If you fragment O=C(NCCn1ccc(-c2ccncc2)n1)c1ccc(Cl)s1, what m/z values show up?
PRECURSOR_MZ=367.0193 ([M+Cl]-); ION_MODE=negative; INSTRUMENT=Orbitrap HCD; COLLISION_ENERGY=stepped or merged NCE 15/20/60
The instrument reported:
80.9798 172 C4HS-
114.9408 106 C4ClS-
116.9564 508 C4H2ClS-
144.0559 512 C8H6N3-
213.0774 77 C11H9N4O-
331.0417 999 C15H12ClN4OS-
367.0178 249
